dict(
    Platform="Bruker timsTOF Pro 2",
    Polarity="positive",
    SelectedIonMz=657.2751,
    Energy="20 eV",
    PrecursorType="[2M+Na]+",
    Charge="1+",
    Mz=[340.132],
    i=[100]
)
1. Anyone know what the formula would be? C18H20FNO3
2. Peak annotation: 340.132 C18H20FNNaO3+
3. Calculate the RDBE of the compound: 9
